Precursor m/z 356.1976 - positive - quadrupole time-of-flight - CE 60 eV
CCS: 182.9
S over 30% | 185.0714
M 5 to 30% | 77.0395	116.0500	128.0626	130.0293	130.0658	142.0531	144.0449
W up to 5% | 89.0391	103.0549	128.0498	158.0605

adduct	[M+H]+
formula	C20H25N3O3
diagnostic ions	77.0395 = phenyl
groups	amide; benzene ring; pyrazole
smiles	Cn1cc(C(=O)N2CCOCC3(CCOCC3)C2)c(-c2ccccc2)n1
